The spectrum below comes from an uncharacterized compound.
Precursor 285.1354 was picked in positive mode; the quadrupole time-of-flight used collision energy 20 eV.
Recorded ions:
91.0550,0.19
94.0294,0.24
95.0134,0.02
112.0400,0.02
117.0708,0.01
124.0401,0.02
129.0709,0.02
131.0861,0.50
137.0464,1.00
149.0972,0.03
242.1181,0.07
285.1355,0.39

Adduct [M+H]+ -> M = 285.1354 - 1.0073 = 284.1281 Da
formula_candidates=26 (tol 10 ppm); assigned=C15H16N4O2; error=+2.8 ppm; rdbe=10
Here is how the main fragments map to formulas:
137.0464 C5H5N4O+, loss of C10H12O
131.0861 C10H11+, loss of C5H6N4O2
91.0550 C7H7+, loss of C8H10N4O2; benzyl/tropylium
Which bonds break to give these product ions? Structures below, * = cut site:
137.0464 *n1nnc(-c2ccco2)n1
131.0861 *CC(*)CCc1ccccc1
91.0550 *Cc1ccccc1
What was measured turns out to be OC(CCc1ccccc1)Cn1nnc(-c2ccco2)n1, i.e. C15H16N4O2.
Record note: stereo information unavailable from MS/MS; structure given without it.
